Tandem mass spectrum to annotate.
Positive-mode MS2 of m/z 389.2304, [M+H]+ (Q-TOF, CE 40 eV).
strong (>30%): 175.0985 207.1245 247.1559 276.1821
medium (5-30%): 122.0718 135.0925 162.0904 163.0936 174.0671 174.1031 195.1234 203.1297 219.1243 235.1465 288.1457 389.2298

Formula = C19H28N6O3
Smiles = COCc1cc(CNC2CCN(c3nc(C(=O)N(C)C)nc(C)c3C)C2)no1
